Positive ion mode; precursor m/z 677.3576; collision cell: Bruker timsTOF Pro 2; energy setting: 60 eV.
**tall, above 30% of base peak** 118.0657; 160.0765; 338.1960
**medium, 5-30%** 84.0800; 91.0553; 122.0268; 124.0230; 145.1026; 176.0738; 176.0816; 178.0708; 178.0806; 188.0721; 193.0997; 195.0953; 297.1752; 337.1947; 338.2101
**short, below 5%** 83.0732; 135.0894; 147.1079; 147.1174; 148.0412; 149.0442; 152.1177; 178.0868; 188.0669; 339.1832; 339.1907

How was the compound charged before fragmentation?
[2M+H]+
Which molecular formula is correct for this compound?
C19H22N4O2
Proposed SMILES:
CC(=O)N1c2ccccc2CC1C(=O)N1CCCC1c1cnn(C)c1
